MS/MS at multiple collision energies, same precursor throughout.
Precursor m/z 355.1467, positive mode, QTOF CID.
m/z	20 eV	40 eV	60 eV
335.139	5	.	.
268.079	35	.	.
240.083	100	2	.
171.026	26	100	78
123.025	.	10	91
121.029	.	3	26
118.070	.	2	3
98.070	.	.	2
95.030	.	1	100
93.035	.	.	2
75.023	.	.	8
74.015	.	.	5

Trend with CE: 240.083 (C12H12F2NO2+) dominant early, 95.030 (C6H4F+) dominant late.
{"adduct": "[M+H]+", "fragments": "268.079 C13H12F2NO3+, 240.083 C12H12F2NO2+, 171.026 C8H5F2O2+, 95.030 C6H4F+", "formula": "C17H20F2N2O4", "smiles": "O=C(C1CCCN1C(=O)c1ccccc1OC(F)F)N1CC(CO)C1"}
